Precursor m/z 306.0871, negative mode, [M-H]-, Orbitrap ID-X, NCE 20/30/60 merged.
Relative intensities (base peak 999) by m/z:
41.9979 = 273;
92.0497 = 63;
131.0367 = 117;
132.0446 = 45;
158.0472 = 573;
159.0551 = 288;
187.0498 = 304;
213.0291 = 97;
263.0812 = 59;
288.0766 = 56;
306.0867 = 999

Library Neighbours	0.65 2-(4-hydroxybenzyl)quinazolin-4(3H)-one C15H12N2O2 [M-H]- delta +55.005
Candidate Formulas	C15H12F3N3O (+3.7 ppm), C17H13N3O3 (-4.3 ppm), C8H15FN7O3P (-4.6 ppm); 23 CHNOPSFCl formulas within 5 ppm
Formula	C17H13N3O3
Diagnostic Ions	41.9979 = cyanate
Class	Anilides
Smiles	c1(C(=O)Nc2ccccc2)cc2cc3c(cc2nc1N)OCO3
Name	6-amino-N-phenyl[1,3]dioxolo[4,5-g]quinoline-7-carboxamide
